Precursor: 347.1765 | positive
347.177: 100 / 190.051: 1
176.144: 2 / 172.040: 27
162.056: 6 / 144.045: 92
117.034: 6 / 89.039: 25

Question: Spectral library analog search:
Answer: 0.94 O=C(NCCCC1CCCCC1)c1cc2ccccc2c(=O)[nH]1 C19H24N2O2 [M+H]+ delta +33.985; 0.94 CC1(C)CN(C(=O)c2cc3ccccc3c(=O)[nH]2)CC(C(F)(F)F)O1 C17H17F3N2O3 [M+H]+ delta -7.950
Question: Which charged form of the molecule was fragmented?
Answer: [M+H]+
Question: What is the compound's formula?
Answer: C22H22N2O2
Question: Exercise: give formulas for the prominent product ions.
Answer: 172.040 C10H6NO2+, 144.045 C9H6NO+, 89.039 C7H5+
Question: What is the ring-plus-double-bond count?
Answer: 13
Question: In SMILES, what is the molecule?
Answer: O=C(c1cc2ccccc2c(=O)[nH]1)N1CCCC(c2ccccc2)CC1
Question: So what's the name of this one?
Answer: 3-(4-phenylazepane-1-carbonyl)-1,2-dihydroisoquinolin-1-one
Question: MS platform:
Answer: Bruker timsTOF Pro 2
Question: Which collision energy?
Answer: stepped 20/40/60 eV
Question: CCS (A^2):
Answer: 183.8
